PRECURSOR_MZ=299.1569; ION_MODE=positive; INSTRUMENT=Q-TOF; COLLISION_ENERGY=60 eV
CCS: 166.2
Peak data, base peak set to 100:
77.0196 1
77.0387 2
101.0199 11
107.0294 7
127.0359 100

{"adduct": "[M+H]+", "formula": "C15H20F2N2O2", "smiles": "N1(Cc2ccc(F)c(F)c2)CCCC1(COC)C(=O)NC"}
